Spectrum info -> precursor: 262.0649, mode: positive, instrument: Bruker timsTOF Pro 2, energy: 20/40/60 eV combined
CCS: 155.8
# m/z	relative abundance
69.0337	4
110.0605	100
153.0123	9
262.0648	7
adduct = [M+H]+
formula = C12H11N3O2S
precursor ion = C12H12N3O2S+
groups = thiophene; pyrimidine
smiles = Cc1nc(Cn2cnc3ccsc3c2=O)oc1C
